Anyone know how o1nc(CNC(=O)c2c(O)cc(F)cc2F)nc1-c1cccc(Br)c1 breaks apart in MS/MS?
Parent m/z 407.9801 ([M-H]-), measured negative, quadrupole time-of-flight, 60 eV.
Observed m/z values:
INTENSE, 30-100%: 78.9189 222.9506
MODERATE, 5-30%: 115.0302 143.0249 144.0327
FAINT, 0-5%: 129.0156 179.9447
Collision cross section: 188.6
